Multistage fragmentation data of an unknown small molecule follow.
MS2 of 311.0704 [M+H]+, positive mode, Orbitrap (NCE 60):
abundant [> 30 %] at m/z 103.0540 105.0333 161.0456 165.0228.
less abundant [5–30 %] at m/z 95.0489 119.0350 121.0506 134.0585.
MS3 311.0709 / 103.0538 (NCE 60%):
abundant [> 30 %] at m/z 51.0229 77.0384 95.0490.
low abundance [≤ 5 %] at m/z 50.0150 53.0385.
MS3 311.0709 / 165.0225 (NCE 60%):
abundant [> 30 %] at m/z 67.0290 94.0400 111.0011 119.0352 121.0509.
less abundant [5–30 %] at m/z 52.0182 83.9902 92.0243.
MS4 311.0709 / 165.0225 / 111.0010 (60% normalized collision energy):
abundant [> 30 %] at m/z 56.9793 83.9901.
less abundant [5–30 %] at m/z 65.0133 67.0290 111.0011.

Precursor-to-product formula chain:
C14H11N6OS+, minus C8H6N2O gives C6H5N4S+, minus C2H2N2 gives C4H3N2S+
Question: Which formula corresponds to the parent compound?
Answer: C14H10N6OS
Question: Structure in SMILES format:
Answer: c1(CSc2ncnc3nc[nH]c23)nnc(-c2ccccc2)o1
